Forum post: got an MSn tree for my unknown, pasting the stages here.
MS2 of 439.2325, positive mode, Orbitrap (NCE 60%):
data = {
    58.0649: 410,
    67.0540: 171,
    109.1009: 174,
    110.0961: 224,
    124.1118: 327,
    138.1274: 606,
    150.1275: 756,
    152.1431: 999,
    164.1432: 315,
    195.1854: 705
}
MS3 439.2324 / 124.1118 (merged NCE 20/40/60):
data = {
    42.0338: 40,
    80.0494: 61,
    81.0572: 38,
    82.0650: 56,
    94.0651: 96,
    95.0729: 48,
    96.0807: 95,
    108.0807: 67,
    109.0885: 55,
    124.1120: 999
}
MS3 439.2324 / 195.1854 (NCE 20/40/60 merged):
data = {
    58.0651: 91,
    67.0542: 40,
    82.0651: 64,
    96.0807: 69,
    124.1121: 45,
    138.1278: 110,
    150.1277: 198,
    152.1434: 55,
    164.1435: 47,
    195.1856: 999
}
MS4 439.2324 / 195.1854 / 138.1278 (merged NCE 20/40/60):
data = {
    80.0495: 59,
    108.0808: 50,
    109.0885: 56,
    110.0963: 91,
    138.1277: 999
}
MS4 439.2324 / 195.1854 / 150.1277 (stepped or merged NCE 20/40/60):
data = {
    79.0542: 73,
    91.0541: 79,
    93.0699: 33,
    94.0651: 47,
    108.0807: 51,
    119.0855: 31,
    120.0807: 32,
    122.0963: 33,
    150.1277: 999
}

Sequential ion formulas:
C22H30F3N4O2+, minus C14H16F3N3O2 gives C8H14N+
C22H30F3N4O2+, minus C10H7F3N2O2 gives C12H23N2+, minus C3H7N gives C9H16N+
C22H30F3N4O2+, minus C10H7F3N2O2 gives C12H23N2+, minus C2H7N gives C10H16N+
Question: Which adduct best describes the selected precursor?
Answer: [M+H]+
Question: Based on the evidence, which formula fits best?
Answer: C22H29F3N4O2
Question: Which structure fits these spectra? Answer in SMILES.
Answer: CC(C(=O)N1CC(=O)Nc2cc(C(F)(F)F)ccc21)N1CCCC2(CCN(C)CC2)C1
